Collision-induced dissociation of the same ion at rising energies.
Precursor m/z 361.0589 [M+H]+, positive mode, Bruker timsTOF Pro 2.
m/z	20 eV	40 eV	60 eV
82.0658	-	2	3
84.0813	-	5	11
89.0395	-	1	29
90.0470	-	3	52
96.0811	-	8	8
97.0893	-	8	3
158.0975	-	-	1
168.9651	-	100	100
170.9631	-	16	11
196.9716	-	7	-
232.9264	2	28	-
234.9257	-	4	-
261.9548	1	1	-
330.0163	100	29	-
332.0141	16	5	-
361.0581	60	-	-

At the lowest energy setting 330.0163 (C13H17BrNO2S+) is the base peak; at the highest, 168.9651 (C7H6Br+) is.
Fragments	330.0163 C13H17BrNO2S+; 232.9264 C7H6BrO2S+; 168.9651 C7H6Br+; 90.0470 C7H6+; 89.0395 C7H5+; 84.0813 C5H10N+
Formula	C14H21BrN2O2S
Smiles	CNCC1CCN(S(=O)(=O)c2cccc(C)c2Br)CC1
Name	{[1-(2-bromo-3-methylbenzenesulfonyl)piperidin-4-yl]methyl}(methyl)amine
